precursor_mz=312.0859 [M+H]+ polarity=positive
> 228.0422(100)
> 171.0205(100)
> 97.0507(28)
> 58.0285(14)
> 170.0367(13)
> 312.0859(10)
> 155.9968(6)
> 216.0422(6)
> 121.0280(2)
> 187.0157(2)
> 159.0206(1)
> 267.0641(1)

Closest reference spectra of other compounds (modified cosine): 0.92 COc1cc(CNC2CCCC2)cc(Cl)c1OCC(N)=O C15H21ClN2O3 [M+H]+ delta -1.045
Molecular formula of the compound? C12H14ClN5O3
Label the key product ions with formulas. 228.0422 C10H11ClNO3+, 171.0205 C8H8ClO2+, 170.0367 C8H9ClNO+, 97.0507 C3H5N4+, 58.0285 C2H4NO+
Tentative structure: c1(NCc2cc(Cl)c(OCC(N)=O)c(OC)c2)ncn[nH]1
Instrument: Orbitrap ID-X
Which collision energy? NCE 20/30/60 merged
